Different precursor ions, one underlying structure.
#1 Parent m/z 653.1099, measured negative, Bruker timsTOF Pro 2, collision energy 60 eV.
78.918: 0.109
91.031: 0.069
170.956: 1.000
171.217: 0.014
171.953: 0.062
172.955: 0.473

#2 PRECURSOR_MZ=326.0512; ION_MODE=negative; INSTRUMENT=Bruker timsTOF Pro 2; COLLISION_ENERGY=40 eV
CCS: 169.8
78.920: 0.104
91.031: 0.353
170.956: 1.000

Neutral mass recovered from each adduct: 327.0586 from 653.1099 as [2M-H]-, 327.0585 from 326.0512 as [M-H]-.
- What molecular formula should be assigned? C13H18BrN3O2
- Major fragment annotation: from the [2M-H]- precursor, 170.956 C5H4BrN2-, 91.031 C5H3N2-, 78.918 Br-
- Top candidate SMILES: CC1(C)CC(NC(=O)Nc2ccncc2Br)CCO1
